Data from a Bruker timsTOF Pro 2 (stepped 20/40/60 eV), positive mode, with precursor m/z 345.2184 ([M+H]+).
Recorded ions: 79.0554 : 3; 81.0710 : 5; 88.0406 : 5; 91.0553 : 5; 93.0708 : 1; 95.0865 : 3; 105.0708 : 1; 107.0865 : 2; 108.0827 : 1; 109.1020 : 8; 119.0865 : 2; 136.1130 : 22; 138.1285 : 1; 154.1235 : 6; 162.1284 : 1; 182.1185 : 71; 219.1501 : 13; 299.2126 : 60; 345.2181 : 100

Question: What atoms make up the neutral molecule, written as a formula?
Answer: C20H28N2O3
Question: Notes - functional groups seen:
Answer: carboxylic acid, amide, tertiary amine, benzene ring, pyrrolidine
Question: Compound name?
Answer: 1-{[(3-phenylpropyl)carbamoyl]methyl}-octahydro-1H-indole-2-carboxylic acid
Question: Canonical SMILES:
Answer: C1CCCC2CC(C(=O)O)N(CC(=O)NCCCc3ccccc3)C12
